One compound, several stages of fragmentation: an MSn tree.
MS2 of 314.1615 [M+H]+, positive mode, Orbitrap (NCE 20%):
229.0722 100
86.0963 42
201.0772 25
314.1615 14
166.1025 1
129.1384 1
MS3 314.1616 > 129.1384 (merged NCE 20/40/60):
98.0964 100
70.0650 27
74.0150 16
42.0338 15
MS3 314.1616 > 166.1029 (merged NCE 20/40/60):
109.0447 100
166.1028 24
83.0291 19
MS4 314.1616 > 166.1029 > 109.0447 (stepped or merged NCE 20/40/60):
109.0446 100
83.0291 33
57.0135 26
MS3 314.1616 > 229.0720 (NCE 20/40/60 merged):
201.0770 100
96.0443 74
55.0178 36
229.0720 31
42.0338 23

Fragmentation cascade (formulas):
C16H20N5O2+ -(C5H11N)-> C11H9N4O2+
Q: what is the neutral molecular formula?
C16H19N5O2
Output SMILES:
Cc1nc(-c2ncccn2)[nH]c(=O)c1CC(=O)N1CCC(C)C1
